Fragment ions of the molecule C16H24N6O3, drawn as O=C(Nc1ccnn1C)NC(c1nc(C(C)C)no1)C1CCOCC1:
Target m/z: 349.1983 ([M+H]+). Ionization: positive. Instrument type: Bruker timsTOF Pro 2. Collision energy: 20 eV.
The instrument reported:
big peaks (over 30%) at m/z 124.0511 [C5H6N3O+].
mid-size peaks (5 to 30%) at m/z 114.0918 [C6H12NO+], 226.1557 [C11H20N3O2+].
small peaks (up to 5%) at m/z 97.0652 [C6H9O+].
CCS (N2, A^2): 188.8
